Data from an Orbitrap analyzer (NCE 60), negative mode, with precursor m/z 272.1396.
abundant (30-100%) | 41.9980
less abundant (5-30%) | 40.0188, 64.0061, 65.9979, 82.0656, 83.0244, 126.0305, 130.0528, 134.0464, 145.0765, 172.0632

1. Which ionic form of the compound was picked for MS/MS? [M-H]-
2. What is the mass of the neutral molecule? 273.1477
3. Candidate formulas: C10H20ClN7 (0.0 ppm), C12H23ClF3N (-0.9 ppm), C10H19F4N3O (+1.7 ppm), C15H19N3O2 (-3.1 ppm), C7H21ClFN7O (-4.2 ppm); 6 CHNOPSFCl formulas within 5 ppm
4. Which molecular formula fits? C15H19N3O2
5. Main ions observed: 126.0305 C4H4N3O2-, 83.0244 C3H3N2O-, 64.0061 C3N2-, 41.9980 CNO-, 40.0188 C2H2N-
6. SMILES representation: CC(Nc1cc(=O)n(C(C)C)c(=O)[nH]1)c1ccccc1
7. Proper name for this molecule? Mavacamten
